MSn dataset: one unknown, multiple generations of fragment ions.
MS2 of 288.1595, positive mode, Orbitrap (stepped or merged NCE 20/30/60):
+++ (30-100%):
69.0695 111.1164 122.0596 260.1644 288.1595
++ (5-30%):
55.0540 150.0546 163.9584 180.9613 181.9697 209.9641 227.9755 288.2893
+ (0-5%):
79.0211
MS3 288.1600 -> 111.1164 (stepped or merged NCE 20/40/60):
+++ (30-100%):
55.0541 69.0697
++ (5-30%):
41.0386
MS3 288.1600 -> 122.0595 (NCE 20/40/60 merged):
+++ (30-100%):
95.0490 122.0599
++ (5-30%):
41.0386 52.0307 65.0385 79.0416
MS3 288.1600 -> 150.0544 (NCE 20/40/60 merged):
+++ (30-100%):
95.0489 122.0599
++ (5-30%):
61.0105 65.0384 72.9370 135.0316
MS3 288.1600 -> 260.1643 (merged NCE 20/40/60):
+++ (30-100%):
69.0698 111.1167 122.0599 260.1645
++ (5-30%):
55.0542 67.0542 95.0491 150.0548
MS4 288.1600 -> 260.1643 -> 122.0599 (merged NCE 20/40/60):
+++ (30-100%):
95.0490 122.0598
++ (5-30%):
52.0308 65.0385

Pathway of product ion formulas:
C17H22NO3+ -(C9H7NO3)-> C8H15+
C17H22NO3+ -(C10H14O2)-> C7H8NO+
C17H22NO3+ -(C9H14O)-> C8H8NO2+
C17H22NO3+ -(CO)-> C16H22NO2+ -(C9H14O)-> C7H8NO+
Question: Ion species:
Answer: [M+H-H2O]+
Question: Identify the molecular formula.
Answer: C17H23NO4
Question: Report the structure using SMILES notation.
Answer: COc1ccc(NC(=O)C2CCC(C)(C(=O)O)C2(C)C)cc1
